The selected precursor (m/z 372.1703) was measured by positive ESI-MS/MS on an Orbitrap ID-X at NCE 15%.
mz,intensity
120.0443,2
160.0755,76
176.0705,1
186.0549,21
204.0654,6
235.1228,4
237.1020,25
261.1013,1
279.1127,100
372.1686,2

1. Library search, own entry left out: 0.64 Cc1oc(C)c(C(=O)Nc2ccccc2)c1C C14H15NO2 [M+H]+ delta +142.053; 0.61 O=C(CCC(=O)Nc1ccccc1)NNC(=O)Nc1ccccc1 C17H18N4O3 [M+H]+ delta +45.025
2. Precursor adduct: [M+H]+
3. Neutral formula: C23H21N3O2
4. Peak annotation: 279.1127 C17H15N2O2+; 237.1020 C15H13N2O+; 160.0755 C10H10NO+
5. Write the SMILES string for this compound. CC1(CC(=O)Nc2ccccc2)Nc2ccccc2C(=O)N1c1ccccc1
